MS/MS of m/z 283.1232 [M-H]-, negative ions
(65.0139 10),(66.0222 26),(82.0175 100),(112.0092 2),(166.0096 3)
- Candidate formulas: C12H20N4O2S (-0.8 ppm), C13H21N2O3P (+5.3 ppm), C17H17FN2O (-7.1 ppm), C11H25ClN2O2S (-7.2 ppm); 26 CHNOPSFCl formulas within 10 ppm
- What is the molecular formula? C12H20N4O2S
- Canonical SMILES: O=S(=O)(c1ncc[nH]1)N1CCCC1CN1CCCC1
- Instrument: Bruker timsTOF Pro 2
- Energy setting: 60 eV
- Collision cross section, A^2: 166.2
